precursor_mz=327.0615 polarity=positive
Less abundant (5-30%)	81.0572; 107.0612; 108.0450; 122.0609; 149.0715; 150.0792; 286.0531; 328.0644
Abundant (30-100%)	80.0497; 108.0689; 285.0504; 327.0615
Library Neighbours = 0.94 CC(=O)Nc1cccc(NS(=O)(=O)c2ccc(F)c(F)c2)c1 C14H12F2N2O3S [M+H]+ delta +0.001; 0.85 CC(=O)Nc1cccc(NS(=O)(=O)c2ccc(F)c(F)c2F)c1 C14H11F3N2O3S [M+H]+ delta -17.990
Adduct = [M+H]+
Candidate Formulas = C14H12F2N2O3S (+1.7 ppm), C11H11ClF4N4O (-4.7 ppm), C10H15ClN2O8 (+7.8 ppm), C20H10N2OS (+8.7 ppm), C13H20Cl2O3S (+9.8 ppm); 102 CHNOPSFCl formulas within 10 ppm
Formula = C14H12F2N2O3S
Fragments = 285.0504 C12H11F2N2O2S+; 150.0792 C8H10N2O+
Neutral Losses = C2H2O (ketene) to 285.0504
Groups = amide; aniline nitrogen; sulfonamide; benzene ring; aryl fluoride
Smiles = CC(=O)Nc1cccc(NS(=O)(=O)c2cc(F)cc(F)c2)c1
Instrument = Bruker timsTOF Pro 2
Collision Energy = 20/40/60 eV combined
Ccs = 170.9
